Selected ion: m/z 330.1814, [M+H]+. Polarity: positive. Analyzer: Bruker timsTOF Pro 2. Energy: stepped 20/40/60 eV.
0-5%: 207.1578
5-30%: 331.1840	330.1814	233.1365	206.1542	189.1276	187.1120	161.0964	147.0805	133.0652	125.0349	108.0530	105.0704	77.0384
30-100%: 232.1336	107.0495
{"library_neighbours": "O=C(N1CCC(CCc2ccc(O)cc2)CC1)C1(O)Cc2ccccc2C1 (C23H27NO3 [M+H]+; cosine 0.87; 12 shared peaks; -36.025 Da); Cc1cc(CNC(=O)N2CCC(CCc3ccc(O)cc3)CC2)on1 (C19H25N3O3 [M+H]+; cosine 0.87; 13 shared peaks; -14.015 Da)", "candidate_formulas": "C18H23N3O3 (+0.6 ppm), C9H28N7O2PS (-6.6 ppm), C11H28N3O6P (+7.8 ppm), C16H22F3N3O (+8.0 ppm), C14H19N9O (+8.7 ppm); 35 CHNOPSFCl formulas within 10 ppm", "formula": "C18H23N3O3", "precursor_ion": "C18H24N3O3+", "fragments": "232.1336 C14H18NO2+, 206.1542 C13H20NO+, 133.0652 C9H9O+, 125.0349 C5H5N2O2+, 107.0495 C7H7O+", "diagnostic_ions": "107.0495 = hydroxybenzyl; 77.0384 = phenyl", "smiles": "Cc1cc(NC(=O)N2CCC(CCc3ccc(O)cc3)CC2)on1"}
